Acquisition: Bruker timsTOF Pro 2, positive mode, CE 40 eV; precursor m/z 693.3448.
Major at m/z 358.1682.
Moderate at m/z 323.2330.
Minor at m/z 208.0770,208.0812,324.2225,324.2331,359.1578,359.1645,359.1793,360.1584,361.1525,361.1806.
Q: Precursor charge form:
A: [2M+Na]+
Q: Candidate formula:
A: C16H25N5OS
Q: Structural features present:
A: methoxy, thioether, pyridine
Q: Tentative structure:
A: COc1c(C)cnc(CSc2nnc(N(C)C)n2C(C)C)c1C
